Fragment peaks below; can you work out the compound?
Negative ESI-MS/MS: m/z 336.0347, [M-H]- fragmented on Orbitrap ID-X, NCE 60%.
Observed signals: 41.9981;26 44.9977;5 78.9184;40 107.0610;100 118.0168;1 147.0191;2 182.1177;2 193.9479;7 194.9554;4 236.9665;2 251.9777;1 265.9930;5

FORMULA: C14H16BrN3O2
SMILES: CN(CC1(O)CCC1)C(=O)c1cc(Br)cc2[nH]cnc12
